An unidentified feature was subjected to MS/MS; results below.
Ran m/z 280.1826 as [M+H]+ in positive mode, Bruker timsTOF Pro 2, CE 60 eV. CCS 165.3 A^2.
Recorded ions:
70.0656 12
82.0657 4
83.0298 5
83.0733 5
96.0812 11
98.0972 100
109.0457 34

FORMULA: C15H22FN3O
RDBE: 6
GROUPS: tertiary amine; urea; benzene ring; piperidine; aryl fluoride
SMILES: CN1CCC(N(C)C(=O)NCc2ccccc2F)CC1
